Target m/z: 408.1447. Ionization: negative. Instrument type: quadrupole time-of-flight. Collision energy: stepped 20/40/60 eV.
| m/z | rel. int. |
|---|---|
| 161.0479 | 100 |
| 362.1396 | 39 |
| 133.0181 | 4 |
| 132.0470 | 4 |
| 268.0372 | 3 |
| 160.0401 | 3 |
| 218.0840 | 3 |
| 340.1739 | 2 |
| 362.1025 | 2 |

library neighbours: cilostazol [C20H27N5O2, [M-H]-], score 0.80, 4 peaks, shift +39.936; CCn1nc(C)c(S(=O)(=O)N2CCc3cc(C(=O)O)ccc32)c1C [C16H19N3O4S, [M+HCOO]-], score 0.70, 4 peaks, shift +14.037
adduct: [M+HCOO]-
candidate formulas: C22H21NO4 (-1.5 ppm), C9H27Cl2N9S (-6.1 ppm), C12H22FN7O3S (-6.6 ppm), C17H27ClFNO2S (+8.2 ppm); 77 CHNOPSFCl formulas within 10 ppm
formula: C22H21NO4
precursor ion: C23H22NO6-
fragments: 362.1396 C22H20NO4-; 161.0479 C9H7NO2-; 133.0181 C7H3NO2-; 132.0470 C8H6NO-
rdbe: 13
groups: lactam; alcohol; benzene ring
smiles: c1(OCC(O)COc2ccc3ccccc3c2)ccc2c(c1)CCC(=O)N2
